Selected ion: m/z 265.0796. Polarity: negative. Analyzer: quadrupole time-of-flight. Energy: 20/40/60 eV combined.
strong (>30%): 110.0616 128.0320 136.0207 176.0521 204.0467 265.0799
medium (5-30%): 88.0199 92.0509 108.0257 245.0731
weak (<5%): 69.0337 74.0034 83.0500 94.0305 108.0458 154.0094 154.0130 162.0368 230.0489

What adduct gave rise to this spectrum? [M-H]-. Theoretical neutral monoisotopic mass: 266.0867. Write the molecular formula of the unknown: C13H12F2N2O2. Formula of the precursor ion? C13H11F2N2O2-. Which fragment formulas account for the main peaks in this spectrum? 245.0731 C13H10FN2O2-; 136.0207 C7H3FNO-; 128.0320 C6H4F2N-; 110.0616 C6H8NO-; 108.0458 C6H6NO-; 108.0257 C6H3FN-; 92.0509 C6H6N-. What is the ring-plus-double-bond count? 8. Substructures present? amide, benzene ring, aryl fluoride. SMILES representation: Cc1noc(C)c1CC(=O)Nc1cc(F)ccc1F.
